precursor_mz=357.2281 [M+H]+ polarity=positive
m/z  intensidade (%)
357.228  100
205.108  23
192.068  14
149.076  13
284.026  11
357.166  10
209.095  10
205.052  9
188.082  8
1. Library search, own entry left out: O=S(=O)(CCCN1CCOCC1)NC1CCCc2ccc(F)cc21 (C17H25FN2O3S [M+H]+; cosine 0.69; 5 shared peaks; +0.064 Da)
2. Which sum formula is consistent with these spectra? C20H28N4O2
3. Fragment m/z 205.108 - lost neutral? C10H16O
4. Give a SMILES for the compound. c1(C(=O)NC2CCC3(CCOCC3)CC2)cc2cnn(CC)c2nc1C
5. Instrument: Orbitrap ID-X
6. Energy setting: NCE 20
